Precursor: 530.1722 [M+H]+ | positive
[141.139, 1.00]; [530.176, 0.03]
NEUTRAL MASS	529.1647
CANDIDATE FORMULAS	C26H29Cl2N5O3 (+0.3 ppm), C15H29F5N7O4PS (-1.9 ppm), C18H26F3N5O10 (+3.3 ppm), C25H26ClF2N7S (+4.2 ppm); 229 CHNOPSFCl formulas within 5 ppm
FORMULA	C26H29Cl2N5O3
PRECURSOR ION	C26H30Cl2N5O3+
FRAGMENTS	141.139 C8H17N2+
CLASS	Aminoquinolines and derivatives
GROUPS	methoxy; tertiary amine; aniline nitrogen; nitrile; benzene ring; pyridine; piperazine
SMILES	COc1cc(Nc2c(C#N)cnc3cc(OCCCN4CCN(C)CC4)c(OC)cc23)c(Cl)cc1Cl
NAME	Bosutinib
INSTRUMENT	Orbitrap ID-X
COLLISION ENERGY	20% (normalized)
